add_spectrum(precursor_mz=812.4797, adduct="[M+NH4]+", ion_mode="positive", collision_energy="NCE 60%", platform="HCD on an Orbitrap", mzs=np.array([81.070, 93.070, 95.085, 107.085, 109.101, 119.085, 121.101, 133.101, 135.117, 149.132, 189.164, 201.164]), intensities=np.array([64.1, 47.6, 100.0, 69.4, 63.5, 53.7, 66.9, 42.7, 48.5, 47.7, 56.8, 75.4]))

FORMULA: C42H66O14
CLASS: Prenol lipids / Terpene glycosides
NAME: Calenduloside G
SMILES: CC1(C)CCC2(C(=O)O)CCC3(C)C(=CCC4C5(C)CCC(OC6OC(C(=O)O)C(O)C(OC7OC(CO)C(O)C(O)C7O)C6O)C(C)(C)C5CCC43C)C2C1
MAIN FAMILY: Araliaceae
